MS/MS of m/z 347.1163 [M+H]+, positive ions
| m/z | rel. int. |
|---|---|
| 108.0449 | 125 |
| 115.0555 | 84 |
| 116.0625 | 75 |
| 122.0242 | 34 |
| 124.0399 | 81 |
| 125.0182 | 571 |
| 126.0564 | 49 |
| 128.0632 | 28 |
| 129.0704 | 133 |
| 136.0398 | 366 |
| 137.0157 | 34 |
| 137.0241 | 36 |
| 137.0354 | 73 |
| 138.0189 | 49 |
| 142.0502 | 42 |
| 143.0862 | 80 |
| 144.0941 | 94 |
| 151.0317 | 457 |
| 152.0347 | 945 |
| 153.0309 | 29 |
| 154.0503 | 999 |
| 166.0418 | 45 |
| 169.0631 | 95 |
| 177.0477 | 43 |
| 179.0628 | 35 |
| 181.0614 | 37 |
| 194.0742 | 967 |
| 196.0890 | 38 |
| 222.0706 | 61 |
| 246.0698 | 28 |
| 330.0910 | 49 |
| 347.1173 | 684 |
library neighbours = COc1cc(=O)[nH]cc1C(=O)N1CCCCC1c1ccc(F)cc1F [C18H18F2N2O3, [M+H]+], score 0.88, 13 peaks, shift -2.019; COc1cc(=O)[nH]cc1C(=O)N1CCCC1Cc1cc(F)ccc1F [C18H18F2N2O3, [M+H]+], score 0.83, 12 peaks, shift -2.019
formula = C18H19ClN2O3
precursor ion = C18H20ClN2O3+
smiles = c1(Cl)ccc(C2CCCCN2C(=O)c2c[nH]c(=O)cc2OC)cc1
instrument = Bruker timsTOF Pro 2
collision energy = 40 eV
ccs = 183.0
